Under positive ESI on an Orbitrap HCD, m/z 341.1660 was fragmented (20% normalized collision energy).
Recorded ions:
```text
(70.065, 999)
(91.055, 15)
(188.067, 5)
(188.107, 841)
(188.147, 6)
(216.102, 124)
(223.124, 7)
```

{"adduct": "[M+H]+", "neutral_mass": "340.1587", "diagnostic_ions": "70.065 = pyrrolinium (proline/pyrrolidine immonium)", "formula": "C20H21FN2O2", "groups": "amide, benzene ring, pyrrolidine, aryl fluoride", "smiles": "Cc1ccc(F)cc1NC(=O)C1CCCN1C(=O)Cc1ccccc1"}
